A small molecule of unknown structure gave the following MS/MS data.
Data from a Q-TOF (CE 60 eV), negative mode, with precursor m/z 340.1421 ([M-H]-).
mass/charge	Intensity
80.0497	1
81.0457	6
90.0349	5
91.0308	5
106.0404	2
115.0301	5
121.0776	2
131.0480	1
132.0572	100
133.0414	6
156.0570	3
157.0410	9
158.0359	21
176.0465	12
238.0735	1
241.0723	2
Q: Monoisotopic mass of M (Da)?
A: 341.1488
Q: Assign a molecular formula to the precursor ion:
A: C17H18N5O3-
Q: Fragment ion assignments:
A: 176.0465 C8H6N3O2-; 158.0359 C8H4N3O-; 133.0414 C7H5N2O-; 132.0572 C7H6N3-; 81.0457 C4H5N2-
Q: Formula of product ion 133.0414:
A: C7H5N2O-
Q: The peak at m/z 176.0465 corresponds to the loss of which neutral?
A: C9H12N2O
Q: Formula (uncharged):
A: C17H19N5O3
Q: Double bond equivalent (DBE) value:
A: 11
Q: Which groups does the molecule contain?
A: amide, benzene ring, pyrazole
Q: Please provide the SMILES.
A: Cc1cc(C(=O)Nc2cccc(-c3noc(=O)[nH]3)c2)nn1C(C)(C)C
